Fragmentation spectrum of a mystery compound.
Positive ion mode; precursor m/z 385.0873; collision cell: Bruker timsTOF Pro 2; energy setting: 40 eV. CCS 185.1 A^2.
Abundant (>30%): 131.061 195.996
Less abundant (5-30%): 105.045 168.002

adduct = [M+H]+
formula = C19H14ClFN4O2
smiles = c1ccn2cc(CNC(=O)c3c(-c4c(F)cccc4Cl)noc3C)nc2c1
